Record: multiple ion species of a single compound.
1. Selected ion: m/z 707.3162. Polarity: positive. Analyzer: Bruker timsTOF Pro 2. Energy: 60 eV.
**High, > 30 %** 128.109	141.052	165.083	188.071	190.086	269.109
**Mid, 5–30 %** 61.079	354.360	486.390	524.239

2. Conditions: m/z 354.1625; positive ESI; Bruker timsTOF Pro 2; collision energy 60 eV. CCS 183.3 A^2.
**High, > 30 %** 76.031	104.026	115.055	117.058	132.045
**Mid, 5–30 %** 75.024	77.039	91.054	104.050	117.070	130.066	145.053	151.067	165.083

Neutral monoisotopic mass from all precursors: 353.1545 from 707.3162 as [2M+H]+, 353.1552 from 354.1625 as [M+H]+.
{"formula": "C20H20FN3O2", "fragments": "from the [2M+H]+ precursor, 190.086 C11H12NO2+, 188.071 C11H10NO2+", "smiles": "CN1CCN(C(=O)c2cccc(C(=O)NC3CC3)c2)c2cc(F)ccc21"}
